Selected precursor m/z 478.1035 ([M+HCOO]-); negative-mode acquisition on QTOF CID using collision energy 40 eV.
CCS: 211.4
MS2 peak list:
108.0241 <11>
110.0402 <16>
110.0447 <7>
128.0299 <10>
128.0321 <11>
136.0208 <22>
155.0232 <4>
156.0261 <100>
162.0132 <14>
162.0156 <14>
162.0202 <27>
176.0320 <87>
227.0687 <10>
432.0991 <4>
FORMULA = C21H18F3N3O2S
GROUPS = amide, benzene ring, pyridine, thiazole, trifluoromethyl
SMILES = O=C(Cn1cccc(C(F)(F)F)c1=O)NC1CCCc2nc(-c3ccccc3)sc21
